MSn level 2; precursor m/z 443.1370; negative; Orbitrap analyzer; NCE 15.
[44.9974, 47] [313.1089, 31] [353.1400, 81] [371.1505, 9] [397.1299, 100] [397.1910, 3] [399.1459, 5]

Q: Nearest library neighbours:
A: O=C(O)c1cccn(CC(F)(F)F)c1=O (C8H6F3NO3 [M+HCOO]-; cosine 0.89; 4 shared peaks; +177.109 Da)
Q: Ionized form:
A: [M+HCOO]-
Q: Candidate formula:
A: C20H19FN4O4
Q: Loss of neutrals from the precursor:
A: CO2 (carbon dioxide) to 399.1459; CH2O2 (formic acid from the adduct) to 397.1299
Q: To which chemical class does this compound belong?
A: Quinolines and derivatives / Quinoline carboxylic acids
Q: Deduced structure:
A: N#Cc1c(N2CC3NCCOC3C2)c(F)cc2c(=O)c(C(=O)O)cn(C3CC3)c12
Q: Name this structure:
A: Finafloxacin
